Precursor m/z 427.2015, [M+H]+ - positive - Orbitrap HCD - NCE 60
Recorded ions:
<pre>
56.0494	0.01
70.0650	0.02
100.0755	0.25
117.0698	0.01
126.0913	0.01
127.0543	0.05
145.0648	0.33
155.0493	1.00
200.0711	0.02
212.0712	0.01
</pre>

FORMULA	C27H26N2O3
SMILES	Cc1c(C(=O)c2cccc3ccccc23)c2cccc3c2n1C(CN1CCOCC1)CO3
